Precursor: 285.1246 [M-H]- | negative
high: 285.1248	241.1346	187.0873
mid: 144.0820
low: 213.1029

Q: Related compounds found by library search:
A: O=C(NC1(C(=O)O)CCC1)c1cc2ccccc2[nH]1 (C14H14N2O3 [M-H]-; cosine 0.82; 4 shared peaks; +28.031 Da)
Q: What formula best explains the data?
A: C16H18N2O3
Q: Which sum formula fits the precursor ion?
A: C16H17N2O3-
Q: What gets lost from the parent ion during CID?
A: CO2 (carbon dioxide) to 241.1346
Q: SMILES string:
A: CCn1cc(C(=O)N2CCC(C(=O)O)C2)c2ccccc21
Q: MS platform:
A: Bruker timsTOF Pro 2
Q: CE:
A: 20 eV
Q: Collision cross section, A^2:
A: 173.7
